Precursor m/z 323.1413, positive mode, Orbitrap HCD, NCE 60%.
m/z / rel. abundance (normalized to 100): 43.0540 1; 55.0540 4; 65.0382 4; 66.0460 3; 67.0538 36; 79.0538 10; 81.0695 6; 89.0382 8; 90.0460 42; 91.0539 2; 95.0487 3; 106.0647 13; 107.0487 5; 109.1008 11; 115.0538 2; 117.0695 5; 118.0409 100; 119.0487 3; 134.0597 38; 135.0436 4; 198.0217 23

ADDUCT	[M+H]+
NEUTRAL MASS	322.1351
PRECURSOR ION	C16H23N2O3S+
FRAGMENTS	198.0217 C8H8NO3S+, 134.0597 C8H8NO+, 118.0409 C8H6O+, 109.1008 C8H13+, 106.0647 C7H8N+, 90.0460 C7H6+, 79.0538 C6H7+, 67.0538 C5H7+
FORMULA	C16H22N2O3S
RDBE	7
GROUPS	amide; sulfonamide; benzene ring
SMILES	c1c(CS(N)(=O)=O)cccc1C(=O)NC1CC12CCCCC2
